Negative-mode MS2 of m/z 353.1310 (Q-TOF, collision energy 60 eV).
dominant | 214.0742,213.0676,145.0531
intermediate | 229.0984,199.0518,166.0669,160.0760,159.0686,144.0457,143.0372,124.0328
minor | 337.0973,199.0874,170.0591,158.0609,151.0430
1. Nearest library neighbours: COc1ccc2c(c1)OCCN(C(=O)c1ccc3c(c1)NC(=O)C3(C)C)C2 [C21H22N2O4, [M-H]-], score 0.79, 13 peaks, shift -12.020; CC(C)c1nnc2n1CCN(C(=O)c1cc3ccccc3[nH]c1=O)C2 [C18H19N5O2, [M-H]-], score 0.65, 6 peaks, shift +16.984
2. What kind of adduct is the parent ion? [M-H]-
3. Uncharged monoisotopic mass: 354.1380
4. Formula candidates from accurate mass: C20H19FN2O3 (+0.9 ppm), C12H20F6N2O3 (+1.3 ppm), C12H18N8O5 (-4.9 ppm), C18H16F2N6 (-6.1 ppm), C20H19F5 (-6.8 ppm); 75 CHNOPSFCl formulas within 10 ppm
5. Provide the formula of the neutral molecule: C20H19FN2O3
6. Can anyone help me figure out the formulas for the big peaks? 229.0984 C13H13N2O2-, 214.0742 C12H10N2O2-, 160.0760 C10H10NO-, 159.0686 C10H9NO-, 145.0531 C9H7NO-, 144.0457 C9H6NO-, 143.0372 C9H5NO-, 124.0328 C7H5FO-
7. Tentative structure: CC1(C)C(=O)Nc2cc(C(=O)N3CCOc4cccc(F)c4C3)ccc21
